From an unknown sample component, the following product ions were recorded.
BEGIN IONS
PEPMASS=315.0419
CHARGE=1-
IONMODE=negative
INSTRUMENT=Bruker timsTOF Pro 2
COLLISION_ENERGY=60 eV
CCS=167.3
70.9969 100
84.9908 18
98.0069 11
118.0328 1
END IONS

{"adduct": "[M-H]-", "neutral_mass": "316.0493", "precursor_ion": "C13H10F3N2O2S-", "fragments": "98.0069 C4H4NS-, 84.9908 CF3O-", "formula": "C13H11F3N2O2S", "groups": "amide; benzene ring; thiazole; trifluoromethyl", "smiles": "Cc1ncsc1C(=O)NCc1ccccc1OC(F)(F)F"}
